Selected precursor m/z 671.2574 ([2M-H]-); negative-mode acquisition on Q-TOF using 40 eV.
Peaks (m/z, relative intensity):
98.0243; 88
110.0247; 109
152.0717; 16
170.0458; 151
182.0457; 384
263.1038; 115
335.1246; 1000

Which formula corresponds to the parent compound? C16H20N2O6. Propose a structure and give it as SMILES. COc1cc(OC)cc(N2CC(C(=O)NCCC(=O)O)CC2=O)c1. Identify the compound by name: 3-{[1-(3,5-dimethoxyphenyl)-5-oxopyrrolidin-3-yl]formamido}propanoic acid.
